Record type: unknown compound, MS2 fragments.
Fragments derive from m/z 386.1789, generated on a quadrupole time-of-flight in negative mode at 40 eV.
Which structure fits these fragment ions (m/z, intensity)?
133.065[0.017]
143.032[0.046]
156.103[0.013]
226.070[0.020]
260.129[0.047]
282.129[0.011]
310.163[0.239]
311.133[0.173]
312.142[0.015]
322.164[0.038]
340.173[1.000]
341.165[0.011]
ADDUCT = [M+HCOO]-
NEUTRAL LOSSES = CH2O2 (formic acid from the adduct) to 340.173
FORMULA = C18H25F2NO3
SMILES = CCC(NC(=O)C(C)C1CCOCC1)c1ccc(OC(F)F)cc1
